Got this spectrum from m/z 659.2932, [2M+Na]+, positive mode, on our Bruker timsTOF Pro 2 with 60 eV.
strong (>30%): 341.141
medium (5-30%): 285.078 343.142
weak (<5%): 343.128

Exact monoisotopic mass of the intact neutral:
318.1514
Which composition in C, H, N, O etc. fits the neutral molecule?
C16H22N4OS
Any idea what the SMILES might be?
Cc1csc(CNC(=O)c2cc(C3CC3)nn2C(C)(C)C)n1
